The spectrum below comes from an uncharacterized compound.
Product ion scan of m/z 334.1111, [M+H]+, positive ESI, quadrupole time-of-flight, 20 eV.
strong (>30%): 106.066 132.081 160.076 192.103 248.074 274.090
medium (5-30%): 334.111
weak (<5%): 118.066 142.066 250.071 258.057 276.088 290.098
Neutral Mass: 333.1035
Precursor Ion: C17H20NO4S+
Fragments: 274.090 C15H16NO2S+; 192.103 C11H14NO2+; 106.066 C7H8N+
Formula: C17H19NO4S
Rdbe: 9
Groups: amide, sulfone, methoxy, benzene ring
Smiles: COC(C)C(=O)Nc1ccccc1CS(=O)(=O)c1ccccc1
